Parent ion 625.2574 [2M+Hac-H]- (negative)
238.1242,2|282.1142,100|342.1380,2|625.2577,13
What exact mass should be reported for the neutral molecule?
283.1208
Formula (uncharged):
C17H17NO3
Elemental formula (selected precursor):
C36H37N2O8-
Sum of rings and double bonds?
10
Substructures:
carboxylic acid, tertiary amine, benzene ring, pyrrolidine, furan
What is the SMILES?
O=C(O)c1coc(CN2CC3CC2(c2ccccc2)C3)c1
Instrument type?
Bruker timsTOF Pro 2
Which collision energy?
20 eV
CCS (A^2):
252.4
